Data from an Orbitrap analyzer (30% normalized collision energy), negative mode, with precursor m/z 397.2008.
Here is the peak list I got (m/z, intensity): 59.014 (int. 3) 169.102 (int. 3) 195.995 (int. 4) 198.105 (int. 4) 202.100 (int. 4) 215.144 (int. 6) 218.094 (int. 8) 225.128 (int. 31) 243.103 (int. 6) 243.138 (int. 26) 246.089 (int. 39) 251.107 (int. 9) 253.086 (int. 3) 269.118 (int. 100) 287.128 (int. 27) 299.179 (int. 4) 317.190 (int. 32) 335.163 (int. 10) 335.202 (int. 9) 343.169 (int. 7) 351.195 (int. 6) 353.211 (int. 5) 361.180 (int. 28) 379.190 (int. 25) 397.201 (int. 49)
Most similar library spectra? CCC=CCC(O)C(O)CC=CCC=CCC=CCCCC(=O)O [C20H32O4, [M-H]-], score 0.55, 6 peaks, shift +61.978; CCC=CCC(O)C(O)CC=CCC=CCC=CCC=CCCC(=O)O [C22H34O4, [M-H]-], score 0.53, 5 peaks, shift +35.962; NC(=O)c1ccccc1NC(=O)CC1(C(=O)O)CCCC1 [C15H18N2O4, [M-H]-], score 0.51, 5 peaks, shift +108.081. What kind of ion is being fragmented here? [M-H]-. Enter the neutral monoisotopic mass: 398.2093. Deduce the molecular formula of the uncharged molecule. C24H30O5. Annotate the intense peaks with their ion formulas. 379.190 C24H27O4-, 361.180 C24H25O3-, 317.190 C23H25O-, 287.128 C17H19O4-, 269.118 C17H17O3-, 246.089 C14H14O4-, 243.138 C16H19O2-, 225.128 C16H17O-. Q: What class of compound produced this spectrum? Fatty Acyls / Fatty alcohols. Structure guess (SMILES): CC#CCC(C)C(O)C=CC1C(O)CC2Oc3c(CCCC(=O)O)cccc3C21. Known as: beraprost.
